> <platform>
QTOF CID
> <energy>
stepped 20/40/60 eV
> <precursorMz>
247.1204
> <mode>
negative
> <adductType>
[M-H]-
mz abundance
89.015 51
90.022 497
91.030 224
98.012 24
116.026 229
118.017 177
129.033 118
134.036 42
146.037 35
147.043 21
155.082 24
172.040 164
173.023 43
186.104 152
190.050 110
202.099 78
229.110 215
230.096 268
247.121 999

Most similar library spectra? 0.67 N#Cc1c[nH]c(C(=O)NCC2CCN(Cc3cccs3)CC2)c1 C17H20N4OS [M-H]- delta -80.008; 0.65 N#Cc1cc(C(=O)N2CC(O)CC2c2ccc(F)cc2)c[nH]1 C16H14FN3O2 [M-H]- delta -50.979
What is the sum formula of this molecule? C12H16N4O2
Translate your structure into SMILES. c1(C(=O)NC(C(N)=O)C(C)(C)C)cc(C#N)c[nH]1
